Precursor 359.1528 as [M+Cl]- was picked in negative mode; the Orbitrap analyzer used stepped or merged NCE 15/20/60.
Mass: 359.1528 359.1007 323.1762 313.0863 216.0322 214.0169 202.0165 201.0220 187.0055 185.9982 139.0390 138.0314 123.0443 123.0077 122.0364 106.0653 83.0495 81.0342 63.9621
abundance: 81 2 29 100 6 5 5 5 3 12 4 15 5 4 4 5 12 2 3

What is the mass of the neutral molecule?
324.1838
Top-ranked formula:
C20H24N2O2
Major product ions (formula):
323.1762 C20H23N2O2-; 106.0653 C7H8N-; 83.0495 C5H7O-
Annotated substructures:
amide; benzene ring
Tentative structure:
c1c(C)cccc1NC(=O)CCCCC(=O)Nc1cccc(C)c1
